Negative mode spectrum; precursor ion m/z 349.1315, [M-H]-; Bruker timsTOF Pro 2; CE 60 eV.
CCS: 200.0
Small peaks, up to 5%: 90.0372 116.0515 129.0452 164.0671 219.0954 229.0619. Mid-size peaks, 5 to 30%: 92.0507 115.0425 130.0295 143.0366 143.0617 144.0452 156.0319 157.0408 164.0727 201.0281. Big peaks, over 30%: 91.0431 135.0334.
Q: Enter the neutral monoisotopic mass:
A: 350.1379
Q: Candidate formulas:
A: C12H23F4N2O3P (+1.5 ppm), C19H18N4O3 (+2.5 ppm), C9H25ClFN6O3P (-3.0 ppm), C15H23FO8 (+3.1 ppm), C16H24F2O4S (+7.0 ppm); 73 CHNOPSFCl formulas within 10 ppm
Q: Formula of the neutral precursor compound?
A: C19H18N4O3
Q: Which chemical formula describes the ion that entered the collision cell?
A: C19H17N4O3-
Q: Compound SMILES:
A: CCOC(=O)c1ccc(NC(=O)c2cn(Cc3ccccc3)nn2)cc1
Q: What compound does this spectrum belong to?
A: ethyl 4-(1-benzyl-1H-1,2,3-triazole-4-amido)benzoate
